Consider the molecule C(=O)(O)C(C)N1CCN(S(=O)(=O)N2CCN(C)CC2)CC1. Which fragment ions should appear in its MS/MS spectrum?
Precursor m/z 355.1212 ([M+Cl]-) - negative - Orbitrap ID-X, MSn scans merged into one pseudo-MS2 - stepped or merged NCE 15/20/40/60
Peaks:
319.145 <1.00>
275.155 <0.19>
64.970 <0.16>
139.088 <0.12>
63.962 <0.10>
